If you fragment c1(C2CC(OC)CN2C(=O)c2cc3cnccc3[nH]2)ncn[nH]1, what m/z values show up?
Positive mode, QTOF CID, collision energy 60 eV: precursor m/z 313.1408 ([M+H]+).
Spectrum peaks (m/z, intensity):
Tall [30-100%] | 117.0455
Medium [5-30%] | 145.0405 90.0347
Collision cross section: 175.3
